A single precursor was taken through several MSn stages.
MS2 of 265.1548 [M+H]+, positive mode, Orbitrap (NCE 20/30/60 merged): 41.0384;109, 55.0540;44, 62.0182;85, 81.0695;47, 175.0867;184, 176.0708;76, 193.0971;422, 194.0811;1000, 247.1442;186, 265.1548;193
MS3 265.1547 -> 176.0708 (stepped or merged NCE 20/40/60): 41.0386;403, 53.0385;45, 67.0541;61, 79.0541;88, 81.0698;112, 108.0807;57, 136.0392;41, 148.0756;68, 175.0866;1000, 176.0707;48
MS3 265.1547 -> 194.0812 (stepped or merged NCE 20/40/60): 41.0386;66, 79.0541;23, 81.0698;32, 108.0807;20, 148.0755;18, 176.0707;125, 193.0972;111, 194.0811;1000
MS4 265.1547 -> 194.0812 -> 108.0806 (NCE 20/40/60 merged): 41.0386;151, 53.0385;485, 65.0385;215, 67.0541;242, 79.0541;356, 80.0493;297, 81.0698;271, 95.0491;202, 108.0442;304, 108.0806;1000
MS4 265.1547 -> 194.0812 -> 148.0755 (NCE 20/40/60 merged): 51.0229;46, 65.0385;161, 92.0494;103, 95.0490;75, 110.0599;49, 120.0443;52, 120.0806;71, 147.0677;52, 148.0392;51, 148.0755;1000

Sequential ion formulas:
C14H21N2O3+ -(C4H11NO)-> C10H10NO2+
C14H21N2O3+ -(C4H9N)-> C10H12NO3+ -(C3H2O3)-> C7H10N+
C14H21N2O3+ -(C4H9N)-> C10H12NO3+ -(CH2O2)-> C9H10NO+
FORMULA: C14H20N2O3
SMILES: Cc1cc(=O)c(C(=O)NC(C)(C)CO)cn1C1CC1
